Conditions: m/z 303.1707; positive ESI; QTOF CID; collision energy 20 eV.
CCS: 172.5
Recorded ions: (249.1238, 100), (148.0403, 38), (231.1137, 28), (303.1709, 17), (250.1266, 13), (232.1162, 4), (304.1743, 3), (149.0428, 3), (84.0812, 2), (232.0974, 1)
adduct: [M+H]+
formula: C17H22N2O3
smiles: NC(=O)c1cccc(C(=O)N2CCCC(OCC3CC3)C2)c1
